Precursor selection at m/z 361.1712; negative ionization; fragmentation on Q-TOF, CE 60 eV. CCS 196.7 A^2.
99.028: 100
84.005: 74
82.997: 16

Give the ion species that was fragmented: [M-H]-. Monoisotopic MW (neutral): 362.1776. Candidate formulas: C18H26N4O2S (+2.3 ppm), C11H26F3N6O2P (-6.1 ppm), C11H27FN4O8 (-7.8 ppm); 59 CHNOPSFCl formulas within 10 ppm. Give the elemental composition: C18H26N4O2S. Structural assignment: CC(C)c1nnsc1C(=O)NC1CCN(C(=O)C23CCCC2C3)CC1.
